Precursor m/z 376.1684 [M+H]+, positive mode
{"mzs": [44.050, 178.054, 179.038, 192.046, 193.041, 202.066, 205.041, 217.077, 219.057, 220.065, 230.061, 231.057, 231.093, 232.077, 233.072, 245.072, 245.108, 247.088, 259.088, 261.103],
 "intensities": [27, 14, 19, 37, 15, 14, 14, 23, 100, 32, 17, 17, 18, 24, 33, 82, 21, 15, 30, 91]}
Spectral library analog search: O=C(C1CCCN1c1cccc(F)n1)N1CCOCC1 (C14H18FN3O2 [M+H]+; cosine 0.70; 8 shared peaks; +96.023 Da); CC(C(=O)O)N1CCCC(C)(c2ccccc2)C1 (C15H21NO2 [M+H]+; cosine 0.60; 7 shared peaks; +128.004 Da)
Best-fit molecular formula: C19H22FN3O4
Top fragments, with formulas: 261.103 C14H14FN2O2+, 245.072 C13H10FN2O2+, 233.072 C12H10FN2O2+, 219.057 C11H8FN2O2+, 192.046 C10H7FNO2+
What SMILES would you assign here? COc1c(N2CCNC(C)C2)c(F)cc2c(=O)c(C(=O)O)cn(C3CC3)c12
Common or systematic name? Gatifloxacin
MS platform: Orbitrap ID-X
Collision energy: NCE 60%
